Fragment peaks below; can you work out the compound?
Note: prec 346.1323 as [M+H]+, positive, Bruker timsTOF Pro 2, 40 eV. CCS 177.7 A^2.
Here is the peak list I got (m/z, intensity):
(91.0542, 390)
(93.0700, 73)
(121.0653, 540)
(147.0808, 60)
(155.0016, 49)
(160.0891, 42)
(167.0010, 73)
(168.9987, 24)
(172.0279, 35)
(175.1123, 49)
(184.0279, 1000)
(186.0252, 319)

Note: [M+H]+ assumed; M = 346.1323 - 1.0073 = 345.1250 Da.
Mass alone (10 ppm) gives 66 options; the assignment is C18H20ClN3O2, error +1.8 ppm, RDBE 10.
Subformula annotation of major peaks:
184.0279 C7H7ClN3O+, loss of C11H14O
175.1123 C12H15O+, loss of C6H6ClN3O
172.0279 C6H7ClN3O+, loss of C12H14O
167.0010 C7H4ClN2O+, loss of C11H17NO
155.0016 C6H4ClN2O+, loss of C12H17NO
147.0808 C10H11O+, loss of C8H10ClN3O
121.0653 C8H9O+, loss of C10H12ClN3O
93.0700 C7H9+, loss of C11H12ClN3O2
91.0542 C7H7+, loss of C11H14ClN3O2; benzyl/tropylium
Fragment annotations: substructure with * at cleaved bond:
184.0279 *CN(*)c1ncc(C(N)=O)cc1Cl
175.1123 *CCCC(*)Cc1ccccc1OC
172.0279 *N(*)c1ncc(C(N)=O)cc1Cl
155.0016 *c1ncc(C(N)=O)cc1Cl
Correct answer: COc1ccccc1CC1CCCN1c1ncc(C(N)=O)cc1Cl with formula C18H20ClN3O2
